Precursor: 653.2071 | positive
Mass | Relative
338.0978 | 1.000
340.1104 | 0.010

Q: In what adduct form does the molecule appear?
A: [2M+Na]+
Q: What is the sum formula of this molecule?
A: C15H16F3NO3
Q: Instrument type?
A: Bruker timsTOF Pro 2
Q: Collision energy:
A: stepped 20/40/60 eV
Q: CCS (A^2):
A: 235.2
